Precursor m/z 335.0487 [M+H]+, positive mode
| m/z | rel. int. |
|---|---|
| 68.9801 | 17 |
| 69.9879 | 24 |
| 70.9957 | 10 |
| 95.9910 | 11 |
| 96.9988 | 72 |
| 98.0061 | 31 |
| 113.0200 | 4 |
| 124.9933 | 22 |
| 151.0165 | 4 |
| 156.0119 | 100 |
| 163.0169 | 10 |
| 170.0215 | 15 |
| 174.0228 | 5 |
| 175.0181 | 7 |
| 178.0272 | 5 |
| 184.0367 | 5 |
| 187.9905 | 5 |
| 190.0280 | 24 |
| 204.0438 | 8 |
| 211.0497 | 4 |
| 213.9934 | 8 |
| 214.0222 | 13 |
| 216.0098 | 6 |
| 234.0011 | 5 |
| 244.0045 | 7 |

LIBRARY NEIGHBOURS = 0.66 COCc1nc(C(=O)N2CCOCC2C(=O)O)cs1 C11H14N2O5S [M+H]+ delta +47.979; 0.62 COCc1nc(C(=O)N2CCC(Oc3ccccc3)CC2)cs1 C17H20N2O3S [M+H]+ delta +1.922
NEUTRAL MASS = 334.0399
CANDIDATE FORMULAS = C9H12FN6O3PS (+0.3 ppm), C12H16Cl2N4OS (-2.3 ppm), C13H10F4N2O2S (+4.5 ppm); 113 CHNOPSFCl formulas within 10 ppm
FORMULA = C13H10F4N2O2S
FRAGMENTS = 234.0011 C11H5FNO2S+, 190.0280 C8H4F4N+, 178.0272 C7H4F4N+, 170.0215 C8H3F3N+, 163.0169 C7H3F4+, 156.0119 C6H6NO2S+, 124.9933 C5H3NOS+, 98.0061 C4H4NS+
RDBE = 8
SMILES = C(=O)(Nc1cc(C(F)(F)F)ccc1F)c1csc(COC)n1
INSTRUMENT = Bruker timsTOF Pro 2
COLLISION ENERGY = 60 eV
